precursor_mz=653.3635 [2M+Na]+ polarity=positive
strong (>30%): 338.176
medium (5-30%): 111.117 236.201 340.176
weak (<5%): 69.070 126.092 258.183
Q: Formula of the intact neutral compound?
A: C16H29NO3S
Q: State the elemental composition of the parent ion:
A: C32H58N2NaO6S2+
Q: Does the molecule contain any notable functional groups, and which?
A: amide; sulfone; long alkyl chain
Q: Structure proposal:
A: C1CC1(CC(=O)N(C)C1CCCCCCC1)CS(C)(=O)=O
Q: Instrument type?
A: Bruker timsTOF Pro 2
Q: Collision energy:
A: 60 eV
Q: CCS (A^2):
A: 255.8
